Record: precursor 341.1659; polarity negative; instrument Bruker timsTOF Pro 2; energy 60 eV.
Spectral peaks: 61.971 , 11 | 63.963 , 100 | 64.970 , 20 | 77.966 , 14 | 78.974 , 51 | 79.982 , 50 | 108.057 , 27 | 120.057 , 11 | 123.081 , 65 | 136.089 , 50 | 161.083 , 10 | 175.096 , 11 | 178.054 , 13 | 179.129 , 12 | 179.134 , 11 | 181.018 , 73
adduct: [M-H]-
formula: C15H26N4O3S
smiles: CC(C)c1nnc2n1CC(NS(=O)(=O)CC1CCCCO1)CC2
name: 1-(oxan-2-yl)-N-[3-(propan-2-yl)-5H,6H,7H,8H-[1,2,4]triazolo[4,3-a]pyridin-6-yl]methanesulfonamide
